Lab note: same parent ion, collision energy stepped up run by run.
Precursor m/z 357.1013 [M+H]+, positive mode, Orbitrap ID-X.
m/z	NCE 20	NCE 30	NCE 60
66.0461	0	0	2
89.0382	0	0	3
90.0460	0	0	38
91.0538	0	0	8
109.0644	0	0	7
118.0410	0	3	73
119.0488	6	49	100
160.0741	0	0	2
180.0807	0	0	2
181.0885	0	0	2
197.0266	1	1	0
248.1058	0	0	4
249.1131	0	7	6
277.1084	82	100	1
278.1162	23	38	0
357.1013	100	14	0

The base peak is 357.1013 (C17H17N4O3S+) when the collision energy is low and 119.0488 (C8H7O+) when it is high.
formula	C17H16N4O3S
smiles	c1(C(=O)Nc2cccc(-c3ncn[nH]3)c2)ccc(CS(C)(=O)=O)cc1
